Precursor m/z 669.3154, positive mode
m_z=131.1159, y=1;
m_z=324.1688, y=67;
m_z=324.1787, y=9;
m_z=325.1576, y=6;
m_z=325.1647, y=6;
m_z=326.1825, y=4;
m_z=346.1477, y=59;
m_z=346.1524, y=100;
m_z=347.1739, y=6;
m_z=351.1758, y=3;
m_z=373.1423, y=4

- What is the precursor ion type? [2M+Na]+
- Formula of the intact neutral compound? C19H21N3O2
- Connectivity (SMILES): O=C(NC1CCN(C(=O)CCc2ccccc2)C1)c1ccccn1
- Chemical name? N-[1-(3-phenylpropanoyl)pyrrolidin-3-yl]pyridine-2-carboxamide
- Instrument: Bruker timsTOF Pro 2
- Which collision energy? 20 eV
- Collision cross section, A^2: 248.1
